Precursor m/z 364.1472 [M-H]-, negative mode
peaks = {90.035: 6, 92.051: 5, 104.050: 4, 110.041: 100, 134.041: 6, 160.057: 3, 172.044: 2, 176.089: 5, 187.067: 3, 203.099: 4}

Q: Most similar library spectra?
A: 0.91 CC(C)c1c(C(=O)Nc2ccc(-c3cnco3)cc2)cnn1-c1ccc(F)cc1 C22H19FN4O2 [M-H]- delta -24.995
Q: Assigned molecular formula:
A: C21H20FN3O2
Q: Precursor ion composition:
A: C21H19FN3O2-
Q: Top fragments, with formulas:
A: 203.099 C12H12FN2-; 104.050 C7H6N-; 92.051 C6H6N-; 90.035 C6H4N-
Q: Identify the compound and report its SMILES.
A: CC(C)c1c(C(=O)Nc2ccc3c(c2)COC3)cnn1-c1ccc(F)cc1
Q: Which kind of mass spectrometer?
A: Bruker timsTOF Pro 2
Q: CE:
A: 60 eV
Q: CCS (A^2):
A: 197.8
